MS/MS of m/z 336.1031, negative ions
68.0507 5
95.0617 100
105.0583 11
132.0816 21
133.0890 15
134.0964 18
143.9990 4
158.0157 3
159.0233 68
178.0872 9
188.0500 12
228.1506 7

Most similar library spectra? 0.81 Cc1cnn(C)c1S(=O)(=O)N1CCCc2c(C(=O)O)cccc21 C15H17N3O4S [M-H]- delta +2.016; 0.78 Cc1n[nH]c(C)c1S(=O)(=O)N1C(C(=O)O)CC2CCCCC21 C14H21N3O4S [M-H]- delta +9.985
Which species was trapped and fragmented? [M-H]-
Which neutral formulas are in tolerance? C10H22F3N3O2S2 (-0.5 ppm), C15H19N3O4S (+2.2 ppm), C12H17F2N3O6 (+5.4 ppm); 69 CHNOPSFCl formulas within 10 ppm
Formula: C15H19N3O4S
Which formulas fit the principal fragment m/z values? 188.0500 C6H10N3O2S-; 178.0872 C10H12NO2-; 159.0233 C5H7N2O2S-; 143.9990 C4H4N2O2S-; 134.0964 C9H12N-; 132.0816 C9H10N-; 105.0583 C7H7N-; 95.0617 C5H7N2-
Suggested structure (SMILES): Cc1cnn(C)c1S(=O)(=O)N(C)c1cccc(CCC(=O)O)c1
Instrument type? Bruker timsTOF Pro 2
CE: 40 eV
CCS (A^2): 173.7
